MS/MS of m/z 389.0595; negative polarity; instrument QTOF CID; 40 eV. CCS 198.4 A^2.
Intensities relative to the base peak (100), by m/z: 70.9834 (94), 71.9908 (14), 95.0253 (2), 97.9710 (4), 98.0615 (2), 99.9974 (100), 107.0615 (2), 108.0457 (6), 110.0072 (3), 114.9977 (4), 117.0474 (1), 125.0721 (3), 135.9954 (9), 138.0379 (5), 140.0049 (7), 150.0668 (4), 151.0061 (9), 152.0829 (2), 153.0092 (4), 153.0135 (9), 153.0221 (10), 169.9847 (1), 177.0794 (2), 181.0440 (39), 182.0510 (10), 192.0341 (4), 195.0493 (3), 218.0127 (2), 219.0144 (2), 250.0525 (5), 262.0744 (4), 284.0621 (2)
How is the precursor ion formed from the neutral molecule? [M-H]-. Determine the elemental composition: C16H15ClN6O2S. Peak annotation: 262.0744 C13H13ClN3O-; 153.0221 C7H6ClN2-; 151.0061 C7H4ClN2-; 108.0457 C6H6NO-; 99.9974 C2H2N3S-. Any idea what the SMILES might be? O=C(Nc1cnns1)N1CCCC(c2nc(-c3ccc(Cl)cc3)no2)C1.
